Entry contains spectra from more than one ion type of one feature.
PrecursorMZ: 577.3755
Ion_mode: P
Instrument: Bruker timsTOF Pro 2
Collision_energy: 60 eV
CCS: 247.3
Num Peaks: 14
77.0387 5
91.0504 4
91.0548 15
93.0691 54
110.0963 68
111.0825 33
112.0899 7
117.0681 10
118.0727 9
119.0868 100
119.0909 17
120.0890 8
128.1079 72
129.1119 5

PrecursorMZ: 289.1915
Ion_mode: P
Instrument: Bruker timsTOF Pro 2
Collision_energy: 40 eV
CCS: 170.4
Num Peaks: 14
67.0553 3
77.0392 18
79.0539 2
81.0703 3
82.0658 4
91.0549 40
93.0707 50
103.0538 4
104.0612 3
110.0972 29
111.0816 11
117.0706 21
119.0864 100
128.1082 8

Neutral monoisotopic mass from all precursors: 288.1841 from 577.3755 as [2M+H]+, 288.1842 from 289.1915 as [M+H]+.
Elemental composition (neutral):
C17H24N2O2
Which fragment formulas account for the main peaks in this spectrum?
from the [M+H]+ precursor, 119.0864 C9H11+; 117.0706 C9H9+; 110.0972 C7H12N+; 93.0707 C7H9+; 91.0549 C7H7+
2D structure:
CCc1ccccc1CNC(=O)NCC1CC2CCC1O2
Assigned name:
1-[(2-ethylphenyl)methyl]-3-({7-oxabicyclo[2.2.1]heptan-2-yl}methyl)urea
